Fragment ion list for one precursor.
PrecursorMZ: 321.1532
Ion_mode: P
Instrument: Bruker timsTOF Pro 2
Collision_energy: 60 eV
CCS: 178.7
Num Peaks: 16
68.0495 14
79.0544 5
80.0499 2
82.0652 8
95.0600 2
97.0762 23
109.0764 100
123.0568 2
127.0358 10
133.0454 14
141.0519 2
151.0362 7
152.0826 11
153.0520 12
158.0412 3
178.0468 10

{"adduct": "[M+H]+", "neutral_mass": "320.1449", "precursor_ion": "C16H19F2N4O+", "fragments": "178.0468 C10H6F2N+; 153.0520 C9H7F2+; 152.0826 C7H10N3O+; 133.0454 C9H6F+; 127.0358 C7H5F2+; 109.0764 C6H9N2+; 97.0762 C5H9N2+; 68.0495 C4H6N+", "formula": "C16H18F2N4O", "rdbe": "9", "groups": "urea, benzene ring, pyrazole, aryl fluoride", "smiles": "Cc1n[nH]c(C)c1CNC(=O)N1CCc2c(F)cc(F)cc2C1"}
